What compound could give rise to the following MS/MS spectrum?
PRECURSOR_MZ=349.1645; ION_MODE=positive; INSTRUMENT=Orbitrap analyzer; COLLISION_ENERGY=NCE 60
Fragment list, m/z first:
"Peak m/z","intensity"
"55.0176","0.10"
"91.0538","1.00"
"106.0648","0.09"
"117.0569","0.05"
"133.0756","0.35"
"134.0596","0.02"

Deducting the [M+H]+ adduct from the precursor gives 349.1645 - 1.0073 = 348.1572 Da.
Mass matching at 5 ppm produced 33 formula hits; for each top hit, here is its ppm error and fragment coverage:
C15H20F4N4O -0.3 ppm, 100%
C13H17FN10O +0.4 ppm, 100%
C20H20N4O2 -4.0 ppm, 100%
Equal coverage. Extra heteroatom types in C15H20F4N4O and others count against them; C20H20N4O2 stands (-4.0 ppm, RDBE 13).
Subformula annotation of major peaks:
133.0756 C8H9N2+, loss of C12H12N2O2
117.0569 C8H7N+, loss of C12H14N3O2
106.0648 C7H8N+, loss of C13H13N3O2
91.0538 C7H7+, loss of C13H14N4O2; benzyl/tropylium
55.0176 C3H3O+, loss of C17H18N4O
These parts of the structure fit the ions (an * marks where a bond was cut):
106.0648 *Nc1ccc(C)cc1
Assigned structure C(c1ccccc1)c1noc(C2CN(C(=O)Nc3ccc(C)cc3)C2)n1; molecular formula C20H20N4O2.
